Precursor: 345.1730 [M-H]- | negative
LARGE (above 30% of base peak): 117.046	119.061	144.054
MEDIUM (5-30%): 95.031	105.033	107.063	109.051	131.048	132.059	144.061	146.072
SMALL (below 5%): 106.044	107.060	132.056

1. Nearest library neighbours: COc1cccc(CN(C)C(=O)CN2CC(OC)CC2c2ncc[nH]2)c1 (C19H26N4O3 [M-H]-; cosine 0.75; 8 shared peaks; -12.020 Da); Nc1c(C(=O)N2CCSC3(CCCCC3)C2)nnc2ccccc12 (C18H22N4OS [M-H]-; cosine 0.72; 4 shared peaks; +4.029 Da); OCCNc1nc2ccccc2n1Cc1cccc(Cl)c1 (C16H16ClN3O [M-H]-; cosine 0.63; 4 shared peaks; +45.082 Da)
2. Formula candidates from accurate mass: C18H23FN4O2 (-0.7 ppm), C9H25F2N8O2P (-1.0 ppm), C13H23F5N4O (+3.1 ppm), C15H29F3O3S (+3.8 ppm), C15H27ClN4O3 (+9.0 ppm); 43 CHNOPSFCl formulas within 10 ppm
3. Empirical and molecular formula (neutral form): C18H23FN4O2
4. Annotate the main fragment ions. 146.072 C8H8N3-, 132.056 C7H6N3-, 131.048 C9H7O-, 119.061 C7H7N2-, 117.046 C7H5N2-, 107.060 C6H7N2-, 95.031 C6H4F-
5. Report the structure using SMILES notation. COC1CC(c2ncc[nH]2)N(CC(=O)N(C)Cc2ccccc2F)C1
6. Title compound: N-[(2-fluorophenyl)methyl]-2-[(4R)-2-(1H-imidazol-2-yl)-4-methoxypyrrolidin-1-yl]-N-methylacetamide
7. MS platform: Bruker timsTOF Pro 2
8. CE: 60 eV
9. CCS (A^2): 180.0
